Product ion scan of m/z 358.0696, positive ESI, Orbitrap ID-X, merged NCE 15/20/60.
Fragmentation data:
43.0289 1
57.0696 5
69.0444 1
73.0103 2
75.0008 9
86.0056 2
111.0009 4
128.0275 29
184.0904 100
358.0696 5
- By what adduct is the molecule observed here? [M+H]+
- If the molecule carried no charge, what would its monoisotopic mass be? 357.0623
- What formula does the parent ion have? C13H21BrN5S+
- Assign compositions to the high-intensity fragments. 184.0904 C8H14N3S+, 128.0275 C4H6N3S+, 57.0696 C4H9+
- m/z 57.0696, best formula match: C4H9+
- From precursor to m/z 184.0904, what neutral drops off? C5H7BrN2
- Diagnostic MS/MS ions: 57.0696 = butyl cation
- Best-fit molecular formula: C13H20BrN5S
- Number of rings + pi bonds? 6
- List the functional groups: aniline nitrogen, pyrazole, aryl bromide
- Predicted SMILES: CCCCNc1nnc(CCn2nc(C)c(Br)c2C)s1
